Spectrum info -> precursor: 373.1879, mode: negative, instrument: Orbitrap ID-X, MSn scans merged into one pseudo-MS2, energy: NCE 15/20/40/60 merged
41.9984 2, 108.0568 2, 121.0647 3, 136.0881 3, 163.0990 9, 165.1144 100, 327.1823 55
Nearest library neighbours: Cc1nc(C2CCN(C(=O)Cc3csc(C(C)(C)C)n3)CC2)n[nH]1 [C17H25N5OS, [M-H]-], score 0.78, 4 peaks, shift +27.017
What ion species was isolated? [M+HCOO]-
Possible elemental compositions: C14H29FO7 (-0.1 ppm), C18H24N4O2 (-0.7 ppm), C15H28ClF3N2 (+1.2 ppm), C11H24N10S (-2.8 ppm); 16 CHNOPSFCl formulas within 5 ppm
Neutral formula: C18H24N4O2
Which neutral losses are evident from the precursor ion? CH2O2 (formic acid from the adduct) to 327.1823
Inferred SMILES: COc1cccc(CCC(=O)N2CCC(c3n[nH]c(C)n3)CC2)c1
What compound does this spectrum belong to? 3-(3-METHOXYPHENYL)-1-[4-(5-METHYL-4H-1,2,4-TRIAZOL-3-YL)PIPERIDIN-1-YL]PROPAN-1-ONE
